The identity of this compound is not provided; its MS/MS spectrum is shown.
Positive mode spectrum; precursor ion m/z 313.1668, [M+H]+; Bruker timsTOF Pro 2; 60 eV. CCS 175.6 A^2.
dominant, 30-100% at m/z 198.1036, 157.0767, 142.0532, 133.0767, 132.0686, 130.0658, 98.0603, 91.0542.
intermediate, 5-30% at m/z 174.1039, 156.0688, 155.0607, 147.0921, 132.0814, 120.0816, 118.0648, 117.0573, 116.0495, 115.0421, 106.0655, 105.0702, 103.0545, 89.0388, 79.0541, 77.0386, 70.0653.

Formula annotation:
C17H20N4O2
Putative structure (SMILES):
Cc1ccc(-n2ccc(NC(=O)CC3CCCC(=O)N3)n2)cc1
